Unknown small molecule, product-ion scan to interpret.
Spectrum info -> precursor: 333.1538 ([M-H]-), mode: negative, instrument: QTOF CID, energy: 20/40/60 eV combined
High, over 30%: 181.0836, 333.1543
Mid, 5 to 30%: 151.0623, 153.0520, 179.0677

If [M-H]- is correct, the neutral compound is 333.1538 + 1.0073 = 334.1611 Da.
Formula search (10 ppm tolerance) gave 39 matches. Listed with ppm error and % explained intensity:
C12H26N6OS2 +0.4 ppm, 100%
C12H18N10O2 -1.0 ppm, 100%
C17H20F2N4O +1.7 ppm, 100%
C14H21F3N4O2 -1.7 ppm, 100%
C11H22N6O6 +3.0 ppm, 100%
Equally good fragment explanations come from C17H20F2N4O and C12H18N10O2. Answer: C17H20F2N4O, with +1.7 ppm error and RDBE 9.
Breaking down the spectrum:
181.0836 C11H11F2-, loss of C6H8N4O
179.0677 C11H9F2-, loss of C6H10N4O
153.0520 C9H7F2-, loss of C8H12N4O
151.0623 C6H7N4O-, loss of C11H12F2
Give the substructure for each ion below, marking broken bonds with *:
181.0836 *C1(c2cc(F)cc(F)c2)CCCC1
179.0677 *C1(c2cc(F)cc(F)c2)CCCC1
151.0623 *C(=O)NCc1n[nH]c(CC)n1
Everything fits 1-(3,5-difluorophenyl)-N-[(5-ethyl-1H-1,2,4-triazol-3-yl)methyl]cyclopentane-1-carboxamide, C17H20F2N4O, SMILES CCc1nc(CNC(=O)C2(c3cc(F)cc(F)c3)CCCC2)n[nH]1.
